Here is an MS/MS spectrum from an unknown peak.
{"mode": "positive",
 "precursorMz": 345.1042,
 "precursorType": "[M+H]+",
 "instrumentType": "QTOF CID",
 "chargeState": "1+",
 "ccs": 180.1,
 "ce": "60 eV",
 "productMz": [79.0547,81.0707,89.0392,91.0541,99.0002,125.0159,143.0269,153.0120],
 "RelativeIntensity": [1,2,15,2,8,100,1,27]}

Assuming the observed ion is [M+H]+, M is 345.1042 - 1.0073 = 344.0969 Da.
Of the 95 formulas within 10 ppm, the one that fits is C15H21ClN2O3S (+2.3 ppm, RDBE 6).
So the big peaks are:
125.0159 C7H6Cl+, loss of C8H16N2O3S; chlorobenzyl
89.0392 C7H5+, loss of C8H17ClN2O3S
Annotated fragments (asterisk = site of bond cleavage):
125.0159 *c1cc(C)cc(Cl)c1
89.0392 *c1cc(*)cc(C)c1
Identified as Cc1cc(Cl)cc(C(=O)NCC2CCCC2NS(C)(=O)=O)c1 (molecular formula C15H21ClN2O3S).
